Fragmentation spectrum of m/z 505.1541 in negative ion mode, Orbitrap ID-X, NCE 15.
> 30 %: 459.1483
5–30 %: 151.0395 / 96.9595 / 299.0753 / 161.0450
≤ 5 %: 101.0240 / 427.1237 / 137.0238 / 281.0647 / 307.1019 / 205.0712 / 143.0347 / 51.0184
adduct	[M+HCOO]-
formula	C20H28O12
fragments	459.1483 C20H27O12-, 299.0753 C13H15O8-, 161.0450 C6H9O5-, 151.0395 C8H7O3-, 101.0240 C4H5O3-
smiles	COC(=O)c1ccccc1OC1OC(CO)C(O)C(O)C1OC1OC(C)C(O)C(O)C1O
